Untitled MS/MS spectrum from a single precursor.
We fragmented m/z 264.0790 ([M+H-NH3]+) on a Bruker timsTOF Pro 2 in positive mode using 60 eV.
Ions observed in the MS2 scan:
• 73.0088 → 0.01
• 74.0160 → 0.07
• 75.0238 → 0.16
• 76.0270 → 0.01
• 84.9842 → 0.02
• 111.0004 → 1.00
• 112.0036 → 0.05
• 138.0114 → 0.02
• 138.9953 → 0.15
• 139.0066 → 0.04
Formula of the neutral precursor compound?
C14H17ClN2O2
Name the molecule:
2-[1-(3-chlorophenyl)-N-cyclopentylformamido]acetamide
Inferred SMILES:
NC(=O)CN(C(=O)c1cccc(Cl)c1)C1CCCC1
